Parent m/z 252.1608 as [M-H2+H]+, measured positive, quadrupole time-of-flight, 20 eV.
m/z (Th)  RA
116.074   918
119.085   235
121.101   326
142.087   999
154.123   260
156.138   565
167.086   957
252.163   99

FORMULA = C14H23NO3
FRAGMENTS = 156.138 C9H18NO+, 154.123 C9H16NO+, 142.087 C7H12NO2+, 121.101 C9H13+, 119.085 C9H11+
SMILES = O=C(NCC1CC2CCCCC2O1)C1CCCO1
